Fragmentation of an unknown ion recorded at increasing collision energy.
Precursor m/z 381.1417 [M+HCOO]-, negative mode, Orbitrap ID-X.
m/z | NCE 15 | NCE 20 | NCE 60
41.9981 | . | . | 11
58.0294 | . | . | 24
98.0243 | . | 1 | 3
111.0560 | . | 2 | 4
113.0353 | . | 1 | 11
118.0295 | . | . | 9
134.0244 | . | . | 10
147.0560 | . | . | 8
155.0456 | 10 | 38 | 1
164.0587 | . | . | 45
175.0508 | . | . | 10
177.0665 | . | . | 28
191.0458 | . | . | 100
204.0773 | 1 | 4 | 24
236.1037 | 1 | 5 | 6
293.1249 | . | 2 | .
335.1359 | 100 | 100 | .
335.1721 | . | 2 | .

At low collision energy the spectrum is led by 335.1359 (C15H19N4O5-); at high energy, 191.0458 (C9H7N2O3-) takes over.
1. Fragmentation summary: 335.1359 C15H19N4O5-, 204.0773 C10H10N3O2-, 191.0458 C9H7N2O3-, 177.0665 C9H9N2O2-, 175.0508 C9H7N2O2-, 164.0587 C8H8N2O2-, 155.0456 C6H7N2O3-, 113.0353 C4H5N2O2-
2. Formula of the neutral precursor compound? C15H20N4O5
3. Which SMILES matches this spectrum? CNC(=O)c1ccc(OC)c(NC(=O)CNC(=O)CNC(C)=O)c1
